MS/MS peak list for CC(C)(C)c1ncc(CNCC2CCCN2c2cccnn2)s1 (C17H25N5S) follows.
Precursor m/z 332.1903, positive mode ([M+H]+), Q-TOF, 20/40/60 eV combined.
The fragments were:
**Abundant [30-100%]** 137.042 [C8H9S+]	154.069 [C8H12NS+]	162.103 [C9H12N3+]	332.191 [C17H26N5S+]
**Less abundant [5-30%]** 96.081 [C6H10N+]	120.056 [C6H6N3+]	120.081	139.045 [C7H9NS+]
CCS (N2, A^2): 180.0
